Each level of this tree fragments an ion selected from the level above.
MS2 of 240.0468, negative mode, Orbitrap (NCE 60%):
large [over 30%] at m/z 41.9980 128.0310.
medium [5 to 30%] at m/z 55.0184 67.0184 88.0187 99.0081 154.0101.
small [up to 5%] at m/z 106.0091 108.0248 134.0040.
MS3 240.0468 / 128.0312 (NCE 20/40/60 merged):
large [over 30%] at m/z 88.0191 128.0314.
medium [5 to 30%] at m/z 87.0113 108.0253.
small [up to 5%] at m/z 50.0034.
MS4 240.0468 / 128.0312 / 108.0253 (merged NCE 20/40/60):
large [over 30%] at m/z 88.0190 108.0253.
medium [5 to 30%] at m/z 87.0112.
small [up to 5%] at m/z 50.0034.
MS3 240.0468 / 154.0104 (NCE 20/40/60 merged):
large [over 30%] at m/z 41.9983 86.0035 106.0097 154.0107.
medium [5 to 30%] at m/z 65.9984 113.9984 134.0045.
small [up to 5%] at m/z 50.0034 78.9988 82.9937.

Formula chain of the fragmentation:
C11H8F2NO3-, minus C5H4O3 gives C6H4F2N-, minus FH gives C6H3FN-
Q: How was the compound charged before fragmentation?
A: [M-H]-
Q: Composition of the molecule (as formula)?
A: C11H9F2NO3
Q: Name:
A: 1-(3,4-difluorophenyl)-5-oxopyrrolidine-3-carboxylic acid
Q: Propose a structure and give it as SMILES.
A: O=C(O)C1CC(=O)N(c2ccc(F)c(F)c2)C1
